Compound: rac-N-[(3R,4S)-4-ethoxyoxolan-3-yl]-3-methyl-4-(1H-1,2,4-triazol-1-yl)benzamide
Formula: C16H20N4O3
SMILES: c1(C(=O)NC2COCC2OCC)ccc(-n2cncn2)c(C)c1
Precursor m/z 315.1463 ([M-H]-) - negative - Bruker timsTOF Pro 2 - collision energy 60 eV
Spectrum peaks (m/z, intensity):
68.026 100
157.064 73
158.072 67
156.057 41
131.061 15
130.054 14
115.042 5
91.031 4
CCS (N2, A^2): 183.3
